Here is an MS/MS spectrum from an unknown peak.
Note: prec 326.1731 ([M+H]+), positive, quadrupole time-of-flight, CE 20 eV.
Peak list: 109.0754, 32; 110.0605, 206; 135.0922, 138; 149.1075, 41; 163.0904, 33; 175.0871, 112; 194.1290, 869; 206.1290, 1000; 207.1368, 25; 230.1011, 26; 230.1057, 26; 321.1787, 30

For [M+H]+ the neutral molecule weighs 326.1731 - 1.0073 = 325.1658.
33 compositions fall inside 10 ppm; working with C16H19N7O (+2.2 ppm; RDBE 11).
Diagnostic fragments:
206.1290 C11H16N3O+, loss of C5H4N4
194.1290 C10H16N3O+, loss of C6H4N4
175.0871 C10H11N2O+, loss of C6H9N5
149.1075 C9H13N2+, loss of C7H7N5O
135.0922 C8H11N2+, loss of C8H9N5O
110.0605 C6H8NO+, loss of C10H12N6
109.0754 C6H9N2+, loss of C10H11N5O
The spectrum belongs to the C16H19N7O compound Cc1c(C2C(CNc3cnc(C#N)cn3)CC(=O)N2C)cnn1C.
